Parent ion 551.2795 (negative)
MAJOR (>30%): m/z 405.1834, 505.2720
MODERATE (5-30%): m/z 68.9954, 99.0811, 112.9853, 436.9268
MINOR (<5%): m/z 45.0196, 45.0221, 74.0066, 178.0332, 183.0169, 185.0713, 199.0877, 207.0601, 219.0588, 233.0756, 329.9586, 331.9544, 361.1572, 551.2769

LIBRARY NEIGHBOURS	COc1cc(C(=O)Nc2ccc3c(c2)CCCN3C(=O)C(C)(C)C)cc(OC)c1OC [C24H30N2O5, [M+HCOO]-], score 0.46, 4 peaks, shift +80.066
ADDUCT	[M+HCOO]-
FORMULA	C27H42N2O5S
FRAGMENTS	505.2720 C27H41N2O5S-
CLASS	Epothilones and analogues
NAME	Ixabepilone
SMILES	c1sc(C)nc1C=C(C)C1CC2OC2(C)CCCC(C)C(O)C(C)C(=O)C(C)(C)C(O)CC(=O)N1
INSTRUMENT	Orbitrap ID-X
COLLISION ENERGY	stepped or merged NCE 15/20/60
